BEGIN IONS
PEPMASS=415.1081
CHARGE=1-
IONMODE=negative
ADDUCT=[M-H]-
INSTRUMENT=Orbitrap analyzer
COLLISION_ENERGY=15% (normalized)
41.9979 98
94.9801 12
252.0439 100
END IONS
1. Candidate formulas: C19H20N4O5S (-0.2 ppm), C16H21FN4O6S (-2.9 ppm), C18H24O9S (+3.1 ppm), C11H20Cl2F2N10O (-3.1 ppm), C19H23ClF2N2O2S (+4.1 ppm); 109 CHNOPSFCl formulas within 5 ppm
2. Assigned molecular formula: C19H20N4O5S
3. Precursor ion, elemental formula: C19H19N4O5S-
4. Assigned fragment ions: 252.0439 C10H10N3O3S-; 41.9979 CNO-
5. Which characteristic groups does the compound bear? amide; methoxy; sulfonamide; benzene ring
6. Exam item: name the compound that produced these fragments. 5-[4-(DIMETHYLSULFAMOYL)PHENYL]-N-[(2-METHOXYPHENYL)METHYL]-1,3,4-OXADIAZOLE-2-CARBOXAMIDE
7. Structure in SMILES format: COc1ccccc1CNC(=O)c1nnc(-c2ccc(S(=O)(=O)N(C)C)cc2)o1
